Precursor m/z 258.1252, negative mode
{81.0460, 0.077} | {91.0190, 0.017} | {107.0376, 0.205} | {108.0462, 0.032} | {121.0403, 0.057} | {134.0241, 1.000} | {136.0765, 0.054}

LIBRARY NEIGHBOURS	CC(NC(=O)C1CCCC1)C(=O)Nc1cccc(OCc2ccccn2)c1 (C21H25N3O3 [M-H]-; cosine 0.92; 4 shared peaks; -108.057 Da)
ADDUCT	[M-H]-
FORMULA	C14H17N3O2
SMILES	CCOc1cccc(NC(=O)Cn2cc(C)cn2)c1
INSTRUMENT	Bruker timsTOF Pro 2
COLLISION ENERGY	40 eV
CCS	168.2
